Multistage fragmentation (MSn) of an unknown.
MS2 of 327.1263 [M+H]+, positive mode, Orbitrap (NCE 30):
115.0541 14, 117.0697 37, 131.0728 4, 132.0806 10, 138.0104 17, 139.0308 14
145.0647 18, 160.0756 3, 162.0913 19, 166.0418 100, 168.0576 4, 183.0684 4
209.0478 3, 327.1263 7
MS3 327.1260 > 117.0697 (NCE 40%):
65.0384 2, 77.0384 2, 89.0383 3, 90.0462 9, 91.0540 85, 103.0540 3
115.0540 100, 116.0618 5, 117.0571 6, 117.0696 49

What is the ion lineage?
C19H20ClN2O+ -(C10H11ClN2O)-> C9H9+
FORMULA	C19H19ClN2O
SMILES	CCC(=NNC(=O)C1CC1c1ccccc1)c1cccc(Cl)c1
